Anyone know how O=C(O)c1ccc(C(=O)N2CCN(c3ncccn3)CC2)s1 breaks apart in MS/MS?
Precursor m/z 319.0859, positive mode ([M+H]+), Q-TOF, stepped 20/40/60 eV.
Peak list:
82.995   6%
110.990   32%
122.072   5%
154.980   100%
163.099   3%
165.114   3%
198.023   4%
319.086   56%
